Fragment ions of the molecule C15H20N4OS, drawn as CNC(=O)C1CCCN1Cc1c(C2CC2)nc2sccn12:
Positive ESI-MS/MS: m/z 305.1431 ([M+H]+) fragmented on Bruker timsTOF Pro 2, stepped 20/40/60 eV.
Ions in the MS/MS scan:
# <5%
111.002	305.143 [C15H21N4OS+]
# 5-30%
70.066 [C4H8N+]	141.103 [C7H13N2O+]	150.037	165.049 [C8H9N2S+]	179.045
# >30%
177.049 [C9H9N2S+]
Collision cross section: 170.2
